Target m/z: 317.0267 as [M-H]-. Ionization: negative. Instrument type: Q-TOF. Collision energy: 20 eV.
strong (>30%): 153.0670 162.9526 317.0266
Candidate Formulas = C13H13Cl2FN2O2 (+0.5 ppm), C11H18Cl2FO3P (-4.7 ppm), C6H10Cl2F2N8O (+5.4 ppm), C9H19O6PS2 (-6.6 ppm), C10H13ClF2O7 (+6.9 ppm); 90 CHNOPSFCl formulas within 10 ppm
Formula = C13H13Cl2FN2O2
Fragments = 162.9526 C6H2Cl2F-, 153.0670 C7H9N2O2-
Groups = amide; lactam; benzene ring; aryl fluoride; aryl chloride
Name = 2,5-dichloro-4-fluoro-N-{[(2R)-6-oxopiperidin-2-yl]methyl}benzamide
Smiles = O=C1CCCC(CNC(=O)c2cc(Cl)c(F)cc2Cl)N1
